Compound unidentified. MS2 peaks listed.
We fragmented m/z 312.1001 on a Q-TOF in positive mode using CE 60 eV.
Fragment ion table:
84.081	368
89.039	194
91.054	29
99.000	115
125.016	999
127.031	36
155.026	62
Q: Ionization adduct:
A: [M+H]+
Q: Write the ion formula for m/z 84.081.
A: C5H10N+
Q: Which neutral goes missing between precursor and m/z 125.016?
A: C8H13NO4
Q: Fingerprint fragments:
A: 125.016 = chlorobenzyl, 91.054 = benzyl/tropylium, 84.081 = tetrahydropyridinium (piperidine type)
Q: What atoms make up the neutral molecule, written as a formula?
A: C15H18ClNO4
Q: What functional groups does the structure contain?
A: carboxylic acid, amide, methoxy, benzene ring, piperidine, aryl chloride
Q: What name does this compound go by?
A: 1-[2-(5-chloro-2-methoxyphenyl)acetyl]piperidine-2-carboxylic acid
Q: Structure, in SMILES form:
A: COc1ccc(Cl)cc1CC(=O)N1CCCCC1C(=O)O
